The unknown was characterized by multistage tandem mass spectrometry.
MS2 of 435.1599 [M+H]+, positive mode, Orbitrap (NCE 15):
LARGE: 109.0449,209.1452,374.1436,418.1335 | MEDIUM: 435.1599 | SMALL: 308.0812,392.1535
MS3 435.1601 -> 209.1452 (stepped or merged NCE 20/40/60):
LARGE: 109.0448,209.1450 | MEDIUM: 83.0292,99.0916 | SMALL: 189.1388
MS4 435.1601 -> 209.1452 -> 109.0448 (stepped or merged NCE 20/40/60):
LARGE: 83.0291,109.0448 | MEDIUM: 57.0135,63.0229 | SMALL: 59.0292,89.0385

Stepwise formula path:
C21H25ClFN4O3+ -(C9H7ClN2O3)-> C12H18FN2+ -(C5H12N2)-> C7H6F+
Question: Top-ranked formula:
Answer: C21H24ClFN4O3
Question: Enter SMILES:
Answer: CC1CN(Cc2ccc(F)cc2)CCN1C(=O)COc1ccc(Cl)cc1NC(N)=O
